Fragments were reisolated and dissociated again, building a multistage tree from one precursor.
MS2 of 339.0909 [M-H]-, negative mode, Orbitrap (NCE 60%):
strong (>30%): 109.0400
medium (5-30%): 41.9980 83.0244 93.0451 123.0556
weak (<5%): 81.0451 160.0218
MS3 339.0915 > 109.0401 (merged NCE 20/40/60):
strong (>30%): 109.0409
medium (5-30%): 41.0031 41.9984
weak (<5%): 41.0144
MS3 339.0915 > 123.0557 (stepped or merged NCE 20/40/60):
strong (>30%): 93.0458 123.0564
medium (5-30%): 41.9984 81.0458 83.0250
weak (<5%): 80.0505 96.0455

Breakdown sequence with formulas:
C17H15N4O2S- -(C12H10N2OS)-> C5H5N2O-
C17H15N4O2S- -(C11H8N2OS)-> C6H7N2O-
Formula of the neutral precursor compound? C17H16N4O2S. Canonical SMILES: Cc1cc(=O)n(CC(=O)NCc2cccnc2-c2cccs2)cn1.
